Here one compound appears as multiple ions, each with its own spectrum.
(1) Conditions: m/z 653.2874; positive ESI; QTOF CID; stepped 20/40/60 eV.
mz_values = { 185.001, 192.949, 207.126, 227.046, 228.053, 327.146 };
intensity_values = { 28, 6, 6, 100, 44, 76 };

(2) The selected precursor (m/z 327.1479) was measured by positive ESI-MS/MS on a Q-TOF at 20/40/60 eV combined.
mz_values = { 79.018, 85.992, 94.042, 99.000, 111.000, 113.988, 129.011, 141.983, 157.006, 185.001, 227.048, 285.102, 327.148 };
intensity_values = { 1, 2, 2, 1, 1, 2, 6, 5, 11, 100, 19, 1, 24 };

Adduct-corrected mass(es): 326.1401 from 653.2874 as [2M+H]+, 326.1406 from 327.1479 as [M+H]+.
- Give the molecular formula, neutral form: C16H23ClN2O3
- Peak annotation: from the [2M+H]+ precursor, 327.146 C16H24ClN2O3+; 185.001 C8H6ClO3+
- Identify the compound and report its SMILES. c1c(C(=O)N2CCCNCC2)cc(OC)c(OC(C)C)c1Cl
